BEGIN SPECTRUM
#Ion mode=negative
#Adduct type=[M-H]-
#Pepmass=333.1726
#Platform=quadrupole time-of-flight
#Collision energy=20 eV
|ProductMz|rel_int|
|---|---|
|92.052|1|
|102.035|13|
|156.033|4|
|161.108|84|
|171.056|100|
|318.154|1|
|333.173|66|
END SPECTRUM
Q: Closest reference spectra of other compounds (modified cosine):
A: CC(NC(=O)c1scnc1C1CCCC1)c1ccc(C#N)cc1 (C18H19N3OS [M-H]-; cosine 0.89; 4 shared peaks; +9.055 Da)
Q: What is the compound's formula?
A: C20H22N4O
Q: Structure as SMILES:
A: c1cc(C#N)ccc1C(C)NC(=O)N1CCN(c2ccccc2)CC1
